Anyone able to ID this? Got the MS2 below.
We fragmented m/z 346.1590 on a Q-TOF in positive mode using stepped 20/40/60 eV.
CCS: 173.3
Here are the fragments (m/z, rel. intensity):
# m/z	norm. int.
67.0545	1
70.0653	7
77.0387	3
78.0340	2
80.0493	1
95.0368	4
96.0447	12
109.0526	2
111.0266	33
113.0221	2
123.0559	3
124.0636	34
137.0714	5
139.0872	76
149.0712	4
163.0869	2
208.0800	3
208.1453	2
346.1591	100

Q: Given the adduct [M+H]+, what is the neutral mass? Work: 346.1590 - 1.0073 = 345.1517 Da.
For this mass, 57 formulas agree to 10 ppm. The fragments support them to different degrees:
C9H25FN7O2PS +1.5 ppm, 90%
C15H24FN3O3S -1.5 ppm, 100%
C18H23N3O2S +1.8 ppm, 100%
C13H23F4N3OS +5.6 ppm, 87%
C11H20FN9OS +6.3 ppm, 99%
Coverage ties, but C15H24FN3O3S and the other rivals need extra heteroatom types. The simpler C18H23N3O2S is right (+1.8 ppm; RDBE 9).
Product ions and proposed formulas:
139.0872 C7H11N2O+, loss of C11H13NOS
124.0636 C6H8N2O+, loss of C12H16NOS
111.0266 C6H7S+, loss of C12H17N3O2
96.0447 C5H6NO+, loss of C13H18N2OS
70.0653 C4H8N+, loss of C14H16N2O2S; pyrrolinium (proline/pyrrolidine immonium)
Matched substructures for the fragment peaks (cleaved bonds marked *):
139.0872 *Oc1cccnc1N(C)C
111.0266 *C(C)c1cccs1
96.0447 *C(=O)N1CCC(*)C1
70.0653 *C1CCN(*)C1
Identified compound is 1-(3-{[2-(dimethylamino)pyridin-3-yl]oxy}pyrrolidin-1-yl)-2-(thiophen-2-yl)propan-1-one; C18H23N3O2S; CC(C(=O)N1CCC(Oc2cccnc2N(C)C)C1)c1cccs1
